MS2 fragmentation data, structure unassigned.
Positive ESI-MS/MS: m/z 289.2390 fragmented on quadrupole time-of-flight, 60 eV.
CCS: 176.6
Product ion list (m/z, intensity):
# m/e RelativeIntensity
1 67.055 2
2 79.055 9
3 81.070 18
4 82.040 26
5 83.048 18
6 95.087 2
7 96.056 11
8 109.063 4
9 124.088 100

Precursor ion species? [M+H]+. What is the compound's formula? C17H28N4. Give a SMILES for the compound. CC1=CCCC(C)C1CNC(C)c1nnc2n1CCCC2.
